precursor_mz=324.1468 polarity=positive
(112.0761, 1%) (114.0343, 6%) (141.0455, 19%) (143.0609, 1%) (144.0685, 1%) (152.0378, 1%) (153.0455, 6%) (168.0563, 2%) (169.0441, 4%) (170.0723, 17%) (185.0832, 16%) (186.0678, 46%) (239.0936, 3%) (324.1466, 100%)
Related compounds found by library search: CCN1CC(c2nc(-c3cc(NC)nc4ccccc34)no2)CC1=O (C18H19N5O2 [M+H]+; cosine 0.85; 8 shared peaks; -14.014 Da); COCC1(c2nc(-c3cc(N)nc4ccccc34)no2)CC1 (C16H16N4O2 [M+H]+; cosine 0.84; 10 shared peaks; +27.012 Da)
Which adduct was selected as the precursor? [M+H]+
So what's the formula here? C17H17N5O2
Main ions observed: 185.0832 C10H9N4+; 170.0723 C10H8N3+; 141.0455 C9H5N2+
Proposed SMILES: CCN1CC(c2nc(-c3cc(N)nc4ccccc34)no2)CC1=O
Instrument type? Bruker timsTOF Pro 2
CE: stepped 20/40/60 eV
CCS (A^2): 183.1
